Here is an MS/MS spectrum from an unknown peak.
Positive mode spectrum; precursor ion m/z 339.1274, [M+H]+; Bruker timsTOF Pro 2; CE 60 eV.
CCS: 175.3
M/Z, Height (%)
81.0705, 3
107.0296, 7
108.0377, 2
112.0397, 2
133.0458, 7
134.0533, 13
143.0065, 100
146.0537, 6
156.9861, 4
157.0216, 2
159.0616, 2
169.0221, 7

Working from [M+H]+: M = 339.1274 - 1.0073 = 338.1201 Da.
Taking C17H20ClFN2O2 from the 68 candidates at 10 ppm (+1.2 ppm error, RDBE 8).
Diagnostic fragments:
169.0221 C9H7ClF+, loss of C8H14N2O2
146.0537 C10H7F+, loss of C7H14ClN2O2
143.0065 C7H5ClF+, loss of C10H16N2O2
134.0533 C9H7F+, loss of C8H14ClN2O2
133.0458 C9H6F+, loss of C8H15ClN2O2
107.0296 C7H4F+, loss of C10H17ClN2O2
Record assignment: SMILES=NC(=O)C1(C(=O)NCC2(c3cccc(Cl)c3F)CCCC2)CC1; formula=C17H20ClFN2O2
